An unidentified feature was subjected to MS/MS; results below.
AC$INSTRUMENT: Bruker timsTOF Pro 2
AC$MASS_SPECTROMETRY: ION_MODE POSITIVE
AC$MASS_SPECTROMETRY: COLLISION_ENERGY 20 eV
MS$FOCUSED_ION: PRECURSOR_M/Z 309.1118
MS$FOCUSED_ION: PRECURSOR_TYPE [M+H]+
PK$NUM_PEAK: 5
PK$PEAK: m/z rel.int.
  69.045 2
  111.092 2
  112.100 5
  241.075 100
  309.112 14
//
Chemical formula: C14H17ClN4O2. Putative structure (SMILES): CCN1CCN(C(=O)c2ccc(Cl)o2)CC1c1ncc[nH]1.
